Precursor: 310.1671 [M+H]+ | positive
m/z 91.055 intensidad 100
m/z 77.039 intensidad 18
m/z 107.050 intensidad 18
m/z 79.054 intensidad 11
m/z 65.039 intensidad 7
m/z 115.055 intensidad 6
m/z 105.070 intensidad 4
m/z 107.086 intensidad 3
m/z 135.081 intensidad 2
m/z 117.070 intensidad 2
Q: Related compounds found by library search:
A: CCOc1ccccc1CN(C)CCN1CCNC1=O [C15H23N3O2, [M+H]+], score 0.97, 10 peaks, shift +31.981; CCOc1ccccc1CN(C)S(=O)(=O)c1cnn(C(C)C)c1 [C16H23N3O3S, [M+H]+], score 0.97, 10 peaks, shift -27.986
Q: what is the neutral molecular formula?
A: C17H19N5O
Q: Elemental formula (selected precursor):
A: C17H20N5O+
Q: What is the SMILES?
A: c1ccc(CNc2ncnc3c2ncn3C2CC2)c(OCC)c1
Q: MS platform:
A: Bruker timsTOF Pro 2
Q: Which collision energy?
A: 60 eV
Q: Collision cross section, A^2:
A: 172.7
